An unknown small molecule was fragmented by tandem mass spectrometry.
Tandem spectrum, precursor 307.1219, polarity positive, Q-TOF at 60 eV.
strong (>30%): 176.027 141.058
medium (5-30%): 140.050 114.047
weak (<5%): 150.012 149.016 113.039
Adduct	[M+H]+
Formula	C16H19ClN2O2
Smiles	COC1CC(CO)N(Cc2ccc(Cl)c3cccnc23)C1
